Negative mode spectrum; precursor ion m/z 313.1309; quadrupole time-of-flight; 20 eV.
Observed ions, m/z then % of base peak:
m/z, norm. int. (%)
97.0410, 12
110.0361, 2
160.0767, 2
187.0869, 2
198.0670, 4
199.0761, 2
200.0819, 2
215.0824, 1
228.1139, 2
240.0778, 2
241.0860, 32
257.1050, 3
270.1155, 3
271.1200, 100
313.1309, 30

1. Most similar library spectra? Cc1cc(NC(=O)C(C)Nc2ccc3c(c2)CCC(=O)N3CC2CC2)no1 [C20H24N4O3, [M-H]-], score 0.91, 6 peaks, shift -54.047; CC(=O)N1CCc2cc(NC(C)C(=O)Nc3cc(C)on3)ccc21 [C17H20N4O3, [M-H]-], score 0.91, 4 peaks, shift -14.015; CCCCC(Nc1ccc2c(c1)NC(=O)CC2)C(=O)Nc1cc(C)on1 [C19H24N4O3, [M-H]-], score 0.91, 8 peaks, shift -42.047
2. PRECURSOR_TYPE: [M-H]-
3. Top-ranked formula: C16H18N4O3
4. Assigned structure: Cc1cc(NC(=O)C(C)Nc2ccc3c(c2)NC(=O)CC3)no1
